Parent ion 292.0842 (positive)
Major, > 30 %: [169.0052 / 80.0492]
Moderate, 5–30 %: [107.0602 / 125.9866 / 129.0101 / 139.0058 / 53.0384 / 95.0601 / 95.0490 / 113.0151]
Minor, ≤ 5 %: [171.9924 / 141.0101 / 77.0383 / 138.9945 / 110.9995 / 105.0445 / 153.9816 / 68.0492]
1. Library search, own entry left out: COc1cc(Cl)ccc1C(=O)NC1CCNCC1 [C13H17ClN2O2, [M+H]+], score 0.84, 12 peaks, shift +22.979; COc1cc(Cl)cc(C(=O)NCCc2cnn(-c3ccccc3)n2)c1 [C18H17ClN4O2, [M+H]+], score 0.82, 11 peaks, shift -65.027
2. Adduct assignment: [M+H]+
3. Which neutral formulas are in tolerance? C14H14ClN3O2 (-1.8 ppm), C8H14F4N3O2P (+3.3 ppm), C7H11ClFN9O (+3.5 ppm); 18 CHNOPSFCl formulas within 5 ppm
4. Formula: C14H14ClN3O2
5. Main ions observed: 169.0052 C8H6ClO2+; 129.0101 C6H6ClO+; 125.9866 C6H3ClO+; 107.0602 C6H7N2+; 80.0492 C5H6N+
6. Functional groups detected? amide; methoxy; benzene ring; imidazole; aryl chloride
7. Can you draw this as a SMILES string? COc1cc(Cl)ccc1C(=O)N1CCc2nc[nH]c2C1
8. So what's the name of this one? 5-(4-CHLORO-2-METHOXYBENZOYL)-4,5,6,7-TETRAHYDRO-1H-IMIDAZO[4,5-C]PYRIDINE
9. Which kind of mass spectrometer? Orbitrap ID-X
10. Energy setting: 60% (normalized)
